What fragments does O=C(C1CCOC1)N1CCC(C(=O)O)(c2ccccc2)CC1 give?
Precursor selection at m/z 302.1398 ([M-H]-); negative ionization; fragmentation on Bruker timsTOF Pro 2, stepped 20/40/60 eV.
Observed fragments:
# intense (above 30% of base peak)
258.150 [C16H20NO2-]
# moderate (5-30%)
98.060 [C5H8NO-] 128.071 [C6H10NO2-] 228.139 [C15H18NO-]
# faint (below 5%)
224.108 [C15H14NO-] 256.133 [C16H18NO2-]
CCS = 201.0
